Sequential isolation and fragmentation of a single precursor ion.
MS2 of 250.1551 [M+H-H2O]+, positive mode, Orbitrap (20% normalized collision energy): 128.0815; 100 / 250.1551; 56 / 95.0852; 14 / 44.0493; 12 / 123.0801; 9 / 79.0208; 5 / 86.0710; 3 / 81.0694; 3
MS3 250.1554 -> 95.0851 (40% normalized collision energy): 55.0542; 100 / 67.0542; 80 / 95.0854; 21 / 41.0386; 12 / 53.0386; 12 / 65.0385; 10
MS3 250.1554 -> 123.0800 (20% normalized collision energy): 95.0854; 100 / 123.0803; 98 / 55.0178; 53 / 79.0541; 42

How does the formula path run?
C13H20N3O2+ -(C6H9N3O2)-> C7H11+
C13H20N3O2+ -(C5H9N3O)-> C8H11O+
formula: C13H21N3O3
smiles: Cc1nc(CN(C)C(=O)CC2CCCCC2O)no1
